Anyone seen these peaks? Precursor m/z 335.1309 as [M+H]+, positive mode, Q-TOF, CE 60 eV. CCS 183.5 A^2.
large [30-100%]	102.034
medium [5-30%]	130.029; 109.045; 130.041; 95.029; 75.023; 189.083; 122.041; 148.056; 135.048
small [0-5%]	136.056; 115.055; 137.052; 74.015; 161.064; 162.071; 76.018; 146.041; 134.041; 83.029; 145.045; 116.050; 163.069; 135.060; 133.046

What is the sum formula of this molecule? C19H15FN4O. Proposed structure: N#Cc1ccc(C(=O)NCCc2ccn(-c3ccc(F)cc3)n2)cc1.
